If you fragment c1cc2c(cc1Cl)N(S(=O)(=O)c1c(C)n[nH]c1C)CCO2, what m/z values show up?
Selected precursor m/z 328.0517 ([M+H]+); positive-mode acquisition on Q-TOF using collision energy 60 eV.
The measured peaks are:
# MAJOR, > 30 %
95.0604; 96.0683; 154.0059
# MODERATE, 5–30 %
81.0445; 98.9993; 105.0575; 126.9947; 134.0603; 168.0207; 169.0284
# MINOR, ≤ 5 %
104.0493
Ion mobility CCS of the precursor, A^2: 170.1
